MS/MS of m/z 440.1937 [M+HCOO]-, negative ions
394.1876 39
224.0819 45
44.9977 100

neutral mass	395.1957
formula	C21H25N5O3
fragments	394.1876 C21H24N5O3-; 224.0819 C13H10N3O-
smiles	O=C(Cn1c(=O)n(-c2ccccc2)c2ncccc21)NCCCN1CCOCC1
name	N-[3-(MORPHOLIN-4-YL)PROPYL]-2-{2-OXO-3-PHENYL-1H,2H,3H-IMIDAZO[4,5-B]PYRIDIN-1-YL}ACETAMIDE
instrument	Orbitrap ID-X
collision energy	20% (normalized)
